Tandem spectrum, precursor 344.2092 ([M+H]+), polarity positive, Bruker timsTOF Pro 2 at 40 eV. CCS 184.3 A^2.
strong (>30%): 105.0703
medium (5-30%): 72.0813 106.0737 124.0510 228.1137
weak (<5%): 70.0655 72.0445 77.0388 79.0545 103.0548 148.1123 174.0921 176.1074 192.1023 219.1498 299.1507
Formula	C18H25N5O2
Smiles	C(CN(CCc1ccccc1)C(=O)C(=O)Nc1ccn(C)n1)N(C)C
